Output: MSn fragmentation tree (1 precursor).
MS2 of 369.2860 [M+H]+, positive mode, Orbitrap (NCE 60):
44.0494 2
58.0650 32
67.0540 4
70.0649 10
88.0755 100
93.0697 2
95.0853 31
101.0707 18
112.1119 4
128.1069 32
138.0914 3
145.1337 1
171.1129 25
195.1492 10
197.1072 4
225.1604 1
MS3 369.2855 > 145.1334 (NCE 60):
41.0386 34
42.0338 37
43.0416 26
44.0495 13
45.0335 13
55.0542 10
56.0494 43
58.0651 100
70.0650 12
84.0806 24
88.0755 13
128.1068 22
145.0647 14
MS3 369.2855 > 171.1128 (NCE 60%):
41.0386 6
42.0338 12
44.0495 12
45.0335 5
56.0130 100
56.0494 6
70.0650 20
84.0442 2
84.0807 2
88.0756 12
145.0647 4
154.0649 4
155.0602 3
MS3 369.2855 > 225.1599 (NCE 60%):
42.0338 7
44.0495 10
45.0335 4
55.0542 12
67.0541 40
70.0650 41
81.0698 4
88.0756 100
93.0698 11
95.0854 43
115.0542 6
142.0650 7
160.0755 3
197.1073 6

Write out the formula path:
C19H37N4O3+ -(C12H20N2O2)-> C7H17N2O+
C19H37N4O3+ -(C11H22N2O)-> C8H15N2O2+
C19H37N4O3+ -(C7H16N2O)-> C12H21N2O2+
1. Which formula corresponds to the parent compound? C19H36N4O3
2. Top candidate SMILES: CC(CNC(=O)NCC1(N2CCOCC2)CCCCC1)N1CCOCC1
